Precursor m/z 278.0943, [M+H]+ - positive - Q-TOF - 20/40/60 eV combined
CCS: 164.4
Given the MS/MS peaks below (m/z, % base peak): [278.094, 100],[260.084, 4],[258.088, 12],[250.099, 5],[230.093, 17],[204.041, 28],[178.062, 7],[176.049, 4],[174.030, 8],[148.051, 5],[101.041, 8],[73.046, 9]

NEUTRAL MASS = 277.0863
PRECURSOR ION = C13H13FN3O3+
FRAGMENTS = 258.088 C13H12N3O3+; 250.099 C12H13FN3O2+; 204.041 C9H6N3O3+; 101.041 C5H6FO+; 73.046 C4H6F+
NEUTRAL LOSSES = FH (hydrogen fluoride) to 258.088, CO (carbon monoxide) to 250.099
FORMULA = C13H12FN3O3
RDBE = 9
GROUPS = amide, benzene ring, imidazole
SMILES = C(=O)(Nc1nc2cc3c(cc2[nH]1)OCO3)C1(C)CC1F
